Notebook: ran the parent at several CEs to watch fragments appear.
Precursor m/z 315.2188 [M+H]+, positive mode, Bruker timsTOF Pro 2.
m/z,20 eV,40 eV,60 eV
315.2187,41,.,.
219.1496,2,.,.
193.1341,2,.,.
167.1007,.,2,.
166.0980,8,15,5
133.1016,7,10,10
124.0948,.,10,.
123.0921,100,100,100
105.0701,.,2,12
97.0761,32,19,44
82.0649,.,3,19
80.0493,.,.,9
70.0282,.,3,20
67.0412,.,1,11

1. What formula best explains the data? C18H26N4O
2. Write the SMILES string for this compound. Cc1cc(C)cc(C(C)NC(=O)NC(C)c2cn(C)nc2C)c1
